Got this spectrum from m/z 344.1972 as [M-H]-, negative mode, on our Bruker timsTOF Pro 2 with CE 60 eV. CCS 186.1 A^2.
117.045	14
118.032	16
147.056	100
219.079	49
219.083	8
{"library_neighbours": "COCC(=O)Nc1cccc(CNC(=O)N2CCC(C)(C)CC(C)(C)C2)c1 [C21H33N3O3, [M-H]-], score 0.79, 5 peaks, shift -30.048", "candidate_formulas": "C9H25F2N9O3 (-1.1 ppm), C19H27N3O3 (-2.2 ppm), C18H32ClNO3 (-7.5 ppm), C20H25F2N3 (+8.2 ppm); 27 CHNOPSFCl formulas within 10 ppm", "formula": "C19H27N3O3", "groups": "amide; methoxy; urea; benzene ring; piperidine", "smiles": "COCC(=O)Nc1cccc(CNC(=O)N2CCCC3CCCC32)c1"}
